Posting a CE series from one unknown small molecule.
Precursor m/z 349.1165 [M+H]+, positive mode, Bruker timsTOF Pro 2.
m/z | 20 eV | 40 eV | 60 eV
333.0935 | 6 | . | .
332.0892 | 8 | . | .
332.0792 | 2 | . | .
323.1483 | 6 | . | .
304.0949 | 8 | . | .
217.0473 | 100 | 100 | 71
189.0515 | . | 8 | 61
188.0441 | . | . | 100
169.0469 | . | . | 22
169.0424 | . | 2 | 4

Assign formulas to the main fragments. 189.0515 C12H7F2+. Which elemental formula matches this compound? C18H15F3N2O2. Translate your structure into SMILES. NC(=O)C1CC(F)CN1C(=O)c1ccc(-c2ccc(F)cc2)cc1F. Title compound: (2S,4R)-1-{3,4'-difluoro-[1,1'-biphenyl]-4-carbonyl}-4-fluoropyrrolidine-2-carboxamide.
